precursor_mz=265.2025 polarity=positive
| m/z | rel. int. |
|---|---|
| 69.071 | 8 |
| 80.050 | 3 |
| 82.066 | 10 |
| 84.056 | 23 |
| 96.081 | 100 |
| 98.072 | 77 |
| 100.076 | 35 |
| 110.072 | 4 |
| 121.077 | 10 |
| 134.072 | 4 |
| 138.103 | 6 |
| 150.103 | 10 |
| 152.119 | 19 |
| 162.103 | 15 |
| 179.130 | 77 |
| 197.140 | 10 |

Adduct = [M+H]+
Formula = C14H24N4O
Fragments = 179.130 C9H15N4+; 162.103 C9H12N3+; 152.119 C8H14N3+; 150.103 C8H12N3+; 100.076 C5H10NO+; 98.072 C4H8N3+; 96.081 C6H10N+; 84.056 C3H6N3+
Rdbe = 5
Smiles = CC(C)=CCN1CCCC(O)(Cc2nncn2C)C1
Instrument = Bruker timsTOF Pro 2
Collision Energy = 40 eV
Ccs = 162.6
